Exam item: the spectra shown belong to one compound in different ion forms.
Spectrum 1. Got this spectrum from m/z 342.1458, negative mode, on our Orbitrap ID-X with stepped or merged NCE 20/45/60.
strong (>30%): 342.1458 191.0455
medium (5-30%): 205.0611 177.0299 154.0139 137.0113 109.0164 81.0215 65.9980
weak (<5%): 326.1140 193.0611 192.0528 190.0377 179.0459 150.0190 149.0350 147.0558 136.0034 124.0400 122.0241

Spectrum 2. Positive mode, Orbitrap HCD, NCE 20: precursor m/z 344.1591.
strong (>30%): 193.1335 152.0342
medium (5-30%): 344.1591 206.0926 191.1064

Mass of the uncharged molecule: 343.1531 from 342.1458 as [M-H]-; 343.1518 from 344.1591 as [M+H]+.
1. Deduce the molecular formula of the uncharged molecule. C18H21N3O4
2. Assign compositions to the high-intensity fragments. from the [M+H]+ precursor, 206.0926 C10H12N3O2+; 193.1335 C11H17N2O+; 152.0342 C7H6NO3+
3. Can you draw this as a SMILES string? COc1cccc(N2CCN(C(=O)c3c[nH]c(=O)cc3OC)CC2)c1
